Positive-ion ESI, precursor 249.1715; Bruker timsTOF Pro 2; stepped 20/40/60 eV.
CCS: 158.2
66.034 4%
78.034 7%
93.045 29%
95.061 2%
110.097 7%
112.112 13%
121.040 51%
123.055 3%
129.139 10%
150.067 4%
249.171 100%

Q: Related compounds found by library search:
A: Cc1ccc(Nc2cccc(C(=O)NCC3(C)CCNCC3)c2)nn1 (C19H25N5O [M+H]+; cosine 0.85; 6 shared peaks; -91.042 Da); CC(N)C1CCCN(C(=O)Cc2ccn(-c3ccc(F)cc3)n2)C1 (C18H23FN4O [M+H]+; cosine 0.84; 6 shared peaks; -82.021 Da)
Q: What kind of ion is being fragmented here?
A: [M+H]+
Q: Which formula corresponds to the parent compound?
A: C13H20N4O
Q: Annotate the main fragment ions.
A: 150.067 C7H8N3O+; 129.139 C7H17N2+; 121.040 C6H5N2O+; 112.112 C7H14N+; 110.097 C7H12N+; 93.045 C5H5N2+; 78.034 C5H4N+; 66.034 C4H4N+
Q: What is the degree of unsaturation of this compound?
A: 6
Q: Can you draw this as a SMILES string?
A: CN1CCCC(CNC(=O)c2cnccc2N)C1
